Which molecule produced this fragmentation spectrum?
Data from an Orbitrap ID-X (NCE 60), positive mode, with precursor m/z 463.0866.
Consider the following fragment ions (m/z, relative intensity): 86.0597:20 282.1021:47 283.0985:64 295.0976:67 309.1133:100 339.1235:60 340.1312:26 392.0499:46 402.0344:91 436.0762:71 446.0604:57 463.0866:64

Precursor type [M+H]+; M(neutral) = 463.0866 - 1.0073 = 462.0793 Da.
The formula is C22H19BrN6O (-2.3 ppm, RDBE 16).
Product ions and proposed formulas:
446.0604 C22H17BrN5O+, loss of ammonia (H3N)
402.0344 C20H13BrN5+, loss of C2H7NO
392.0499 C19H15BrN5+, loss of C3H5NO
283.0985 C18H11N4+, loss of C4H9BrN2O
86.0597 C4H8NO+, loss of C18H12BrN5
Fragment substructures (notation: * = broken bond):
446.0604 *c1ncnc2nc(-c3ccc(N4CCOCC4)nc3)cc(-c3cccc(Br)c3)c12
86.0597 *N1CCOCC1
Record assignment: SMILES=Nc1ncnc2nc(-c3ccc(N4CCOCC4)nc3)cc(-c3cccc(Br)c3)c12; formula=C22H19BrN6O
